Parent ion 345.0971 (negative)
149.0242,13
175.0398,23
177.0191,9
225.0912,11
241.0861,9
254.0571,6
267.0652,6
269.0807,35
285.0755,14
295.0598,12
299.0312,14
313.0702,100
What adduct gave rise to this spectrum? [M-H]-
What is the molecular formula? C18H18O7
SMILES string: c1(C)cc(O)c(COC)c(Oc2c(C)c3c(c(O)c2O)C(=O)OC3)c1
What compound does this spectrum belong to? 6,7-dihydroxy-5-[3-hydroxy-2-(methoxymethyl)-5-methylphenoxy]-4-methyl-3H-2-benzofuran-1-one
Instrument: Orbitrap ID-X
Which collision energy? 30% (normalized)
